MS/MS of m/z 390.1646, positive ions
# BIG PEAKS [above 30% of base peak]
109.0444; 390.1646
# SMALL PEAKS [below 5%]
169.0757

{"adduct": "[M+H]+", "neutral_mass": "389.1573", "formula": "C20H24FN3O2S", "fragments": "109.0444 C7H6F+", "diagnostic_ions": "109.0444 = fluorobenzyl", "smiles": "c1cc(F)ccc1CSc1nc(=O)cc(CC(=O)NCC2CCCCC2)[nH]1", "instrument": "Orbitrap ID-X", "collision_energy": "NCE 20%"}
